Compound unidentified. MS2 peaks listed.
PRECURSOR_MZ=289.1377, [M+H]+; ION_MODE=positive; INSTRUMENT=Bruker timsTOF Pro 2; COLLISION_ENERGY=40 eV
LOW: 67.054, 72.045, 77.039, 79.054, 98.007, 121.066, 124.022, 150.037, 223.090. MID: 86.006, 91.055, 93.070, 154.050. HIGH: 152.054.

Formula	C16H20N2OS
Smiles	C1=CC2CC1C(C(=O)NC1(c3nccs3)CCCC1)C2
